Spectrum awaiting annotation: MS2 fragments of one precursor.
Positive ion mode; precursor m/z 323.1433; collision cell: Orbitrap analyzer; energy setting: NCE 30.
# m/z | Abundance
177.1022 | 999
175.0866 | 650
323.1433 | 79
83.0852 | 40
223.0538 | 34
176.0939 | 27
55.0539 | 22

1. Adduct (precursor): [M+H]+
2. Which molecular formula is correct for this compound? C16H22N2O3S
3. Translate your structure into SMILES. O=C1CCCN1c1ccc(NS(=O)(=O)C2CCCCC2)cc1
